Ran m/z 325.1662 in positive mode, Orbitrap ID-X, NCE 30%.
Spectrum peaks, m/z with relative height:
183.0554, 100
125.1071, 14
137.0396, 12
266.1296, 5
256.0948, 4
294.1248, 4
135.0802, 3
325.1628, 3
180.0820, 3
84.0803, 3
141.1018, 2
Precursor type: [M+H]+. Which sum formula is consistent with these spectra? C18H20N4O2. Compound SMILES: CNC(=O)C1CCCN(C(=O)c2cncnc2-c2ccccc2)C1.
